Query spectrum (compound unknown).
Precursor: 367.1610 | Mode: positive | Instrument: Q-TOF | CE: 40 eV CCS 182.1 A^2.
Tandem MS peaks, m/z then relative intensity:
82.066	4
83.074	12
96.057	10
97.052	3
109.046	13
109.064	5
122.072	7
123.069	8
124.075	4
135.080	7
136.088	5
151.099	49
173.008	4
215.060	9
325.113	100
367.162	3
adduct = [M+H]+
neutral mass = 366.1526
precursor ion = C17H24FN4O2S+
fragments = 325.113 C14H18FN4O2S+, 173.008 C7H6FO2S+, 109.046 C7H6F+, 83.074 C5H9N+, 82.066 C5H8N+
neutral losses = C3H6 (propene) to 325.113
diagnostic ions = 109.046 = fluorobenzyl
formula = C17H23FN4O2S
rdbe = 8
groups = sulfonamide; benzene ring; piperidine; aryl fluoride
smiles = Cc1c(F)cccc1S(=O)(=O)N1CCCC(c2nncn2C(C)C)C1
